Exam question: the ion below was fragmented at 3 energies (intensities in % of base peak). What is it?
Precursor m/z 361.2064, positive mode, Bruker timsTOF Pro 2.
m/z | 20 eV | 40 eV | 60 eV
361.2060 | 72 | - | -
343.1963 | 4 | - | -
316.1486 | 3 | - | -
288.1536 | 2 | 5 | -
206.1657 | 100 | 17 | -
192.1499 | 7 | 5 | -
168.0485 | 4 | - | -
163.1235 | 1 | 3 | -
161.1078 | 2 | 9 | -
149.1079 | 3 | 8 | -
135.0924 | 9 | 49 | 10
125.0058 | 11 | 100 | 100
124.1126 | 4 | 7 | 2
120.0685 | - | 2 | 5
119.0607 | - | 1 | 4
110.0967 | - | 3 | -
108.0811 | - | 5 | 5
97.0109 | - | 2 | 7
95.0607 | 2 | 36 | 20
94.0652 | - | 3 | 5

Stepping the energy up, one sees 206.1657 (C12H20N3+) lose its lead to 125.0058 (C6H5OS+).
1. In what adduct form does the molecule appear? [M+H]+
2. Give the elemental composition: C19H28N4OS
3. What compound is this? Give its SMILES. C(C)N1CCCC(CN(C)C(=O)c2sccc2C)C1c1cnn(C)c1
